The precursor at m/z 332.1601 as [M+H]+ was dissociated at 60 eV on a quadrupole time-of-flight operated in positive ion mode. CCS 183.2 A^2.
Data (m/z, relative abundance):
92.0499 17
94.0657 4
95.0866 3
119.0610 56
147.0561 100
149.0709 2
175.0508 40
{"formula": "C17H21N3O4", "groups": "carboxylic acid; amide; benzene ring; imidazole", "smiles": "n1(C)c(=O)[nH]c2ccc(C(=O)NCC3(C(=O)O)CCCCC3)cc21", "name": "1-{[(3-methyl-2-oxo-2,3-dihydro-1H-1,3-benzodiazol-5-yl)formamido]methyl}cyclohexane-1-carboxylic acid"}
